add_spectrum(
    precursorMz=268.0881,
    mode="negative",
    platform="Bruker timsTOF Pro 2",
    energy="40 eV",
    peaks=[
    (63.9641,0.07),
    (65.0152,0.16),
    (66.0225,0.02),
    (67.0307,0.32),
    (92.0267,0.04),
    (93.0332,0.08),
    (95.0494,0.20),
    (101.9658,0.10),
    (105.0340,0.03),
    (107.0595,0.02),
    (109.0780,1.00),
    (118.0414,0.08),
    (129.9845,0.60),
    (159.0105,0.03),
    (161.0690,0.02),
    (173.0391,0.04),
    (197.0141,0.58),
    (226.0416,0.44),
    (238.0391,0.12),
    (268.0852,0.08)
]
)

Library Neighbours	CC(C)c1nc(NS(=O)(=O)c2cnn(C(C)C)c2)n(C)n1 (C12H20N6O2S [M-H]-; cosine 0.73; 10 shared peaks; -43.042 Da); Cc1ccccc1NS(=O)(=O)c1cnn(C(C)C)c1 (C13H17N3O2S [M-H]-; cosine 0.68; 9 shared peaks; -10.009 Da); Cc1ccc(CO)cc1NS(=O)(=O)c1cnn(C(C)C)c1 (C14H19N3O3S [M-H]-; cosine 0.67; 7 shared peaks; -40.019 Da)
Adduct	[M-H]-
Formula	C10H15N5O2S
Precursor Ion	C10H14N5O2S-
Fragments	238.0391 C8H8N5O2S-, 226.0416 C7H8N5O2S-, 197.0141 C6H5N4O2S-, 173.0391 C6H9N2O2S-, 109.0780 C6H9N2-, 67.0307 C3H3N2-, 65.0152 C3HN2-, 63.9641 O2S-
Neutral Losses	C3H6 (propene) to 226.0416
Groups	sulfonamide, pyrazole
Smiles	n1(C)nccc1NS(=O)(=O)c1cnn(C(C)C)c1
Name	N-(1-methyl-1H-pyrazol-5-yl)-1-(propan-2-yl)-1H-pyrazole-4-sulfonamide
